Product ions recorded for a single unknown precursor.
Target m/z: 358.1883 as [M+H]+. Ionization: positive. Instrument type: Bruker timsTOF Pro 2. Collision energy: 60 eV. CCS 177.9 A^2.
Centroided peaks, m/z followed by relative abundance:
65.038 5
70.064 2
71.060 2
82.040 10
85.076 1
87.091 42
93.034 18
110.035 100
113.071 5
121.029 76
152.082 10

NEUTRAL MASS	357.1801
PRECURSOR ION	C18H24N5O3+
FRAGMENTS	152.082 C7H10N3O+, 121.029 C7H5O2+, 113.071 C5H9N2O+, 110.035 C4H4N3O+, 93.034 C6H5O+, 87.091 C4H11N2+, 82.040 C3H4N3+, 65.038 C5H5+
FORMULA	C18H23N5O3
RDBE	10
GROUPS	amide, phenol, urea, benzene ring, piperazine, pyrazole
SMILES	CC(C)n1ccc(NC(=O)N2CCN(C(=O)c3ccccc3O)CC2)n1
